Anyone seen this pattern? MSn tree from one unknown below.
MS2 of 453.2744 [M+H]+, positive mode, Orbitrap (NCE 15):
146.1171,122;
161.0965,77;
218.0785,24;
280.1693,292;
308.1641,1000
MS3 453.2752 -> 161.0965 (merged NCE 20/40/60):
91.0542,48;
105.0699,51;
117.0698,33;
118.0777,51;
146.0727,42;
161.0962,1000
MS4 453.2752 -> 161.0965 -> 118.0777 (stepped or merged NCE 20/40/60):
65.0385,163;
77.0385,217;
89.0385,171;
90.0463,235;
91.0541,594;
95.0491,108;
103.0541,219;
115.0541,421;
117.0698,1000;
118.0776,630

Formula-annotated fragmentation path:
C27H37N2O4+ -(C16H24N2O3)-> C11H13O+ -(C2H3O)-> C9H10+
- Neutral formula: C27H36N2O4
- What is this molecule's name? methyl N-((4-tert-butylphenyl)carbonyl)phenylalanylleucinate
- SMILES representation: c1ccc(CC(NC(=O)c2ccc(C(C)(C)C)cc2)C(=O)NC(CC(C)C)C(=O)OC)cc1
